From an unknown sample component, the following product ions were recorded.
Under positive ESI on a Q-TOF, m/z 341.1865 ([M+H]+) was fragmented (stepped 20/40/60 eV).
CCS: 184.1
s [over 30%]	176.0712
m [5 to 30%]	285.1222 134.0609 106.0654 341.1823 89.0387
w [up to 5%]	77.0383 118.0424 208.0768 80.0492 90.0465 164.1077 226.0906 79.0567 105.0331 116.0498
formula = C20H24N2O3
name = N-(5-tert-butyl-2-hydroxyphenyl)-4-(acetamidomethyl)benzamide
smiles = CC(=O)NCc1ccc(C(=O)Nc2cc(C(C)(C)C)ccc2O)cc1
